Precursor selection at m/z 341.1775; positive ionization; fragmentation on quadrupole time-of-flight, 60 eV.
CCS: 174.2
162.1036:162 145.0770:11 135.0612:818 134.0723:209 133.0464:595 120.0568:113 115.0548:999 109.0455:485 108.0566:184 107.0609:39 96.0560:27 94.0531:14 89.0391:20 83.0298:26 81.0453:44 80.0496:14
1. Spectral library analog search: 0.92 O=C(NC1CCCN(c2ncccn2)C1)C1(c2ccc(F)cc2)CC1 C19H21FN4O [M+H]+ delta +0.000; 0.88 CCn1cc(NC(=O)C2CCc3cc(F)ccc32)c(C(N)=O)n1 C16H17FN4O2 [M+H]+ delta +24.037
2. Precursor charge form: [M+H]+
3. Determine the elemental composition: C19H21FN4O
4. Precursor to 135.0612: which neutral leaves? C10H14N4O
5. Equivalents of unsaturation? 11
6. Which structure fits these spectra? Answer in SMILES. O=C(NC1CCCN(c2cccnn2)C1)C1(c2ccccc2F)CC1
7. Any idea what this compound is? 1-(2-fluorophenyl)-N-[1-(pyridazin-3-yl)piperidin-3-yl]cyclopropane-1-carboxamide
